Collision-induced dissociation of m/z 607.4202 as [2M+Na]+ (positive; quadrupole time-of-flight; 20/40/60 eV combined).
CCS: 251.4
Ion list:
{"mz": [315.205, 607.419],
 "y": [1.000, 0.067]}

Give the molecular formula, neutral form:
C17H28N2O2
Write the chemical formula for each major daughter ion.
315.205 C17H28N2NaO2+
